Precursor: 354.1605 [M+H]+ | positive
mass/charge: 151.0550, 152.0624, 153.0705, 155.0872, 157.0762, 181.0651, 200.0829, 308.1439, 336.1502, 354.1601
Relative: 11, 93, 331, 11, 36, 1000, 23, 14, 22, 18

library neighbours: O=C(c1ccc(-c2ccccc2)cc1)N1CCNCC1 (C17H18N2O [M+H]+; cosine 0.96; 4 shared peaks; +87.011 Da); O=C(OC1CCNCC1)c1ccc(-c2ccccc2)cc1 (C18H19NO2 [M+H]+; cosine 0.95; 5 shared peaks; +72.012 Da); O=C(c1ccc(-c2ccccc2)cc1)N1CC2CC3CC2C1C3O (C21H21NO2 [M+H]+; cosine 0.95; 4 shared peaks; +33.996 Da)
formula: C23H19N3O
name: N-(3-methyl-5-phenyl-1H-pyrazol-4-yl)-[1,1'-biphenyl]-4-carboxamide
smiles: Cc1n[nH]c(-c2ccccc2)c1NC(=O)c1ccc(-c2ccccc2)cc1
instrument: Bruker timsTOF Pro 2
collision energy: 40 eV
ccs: 199.5
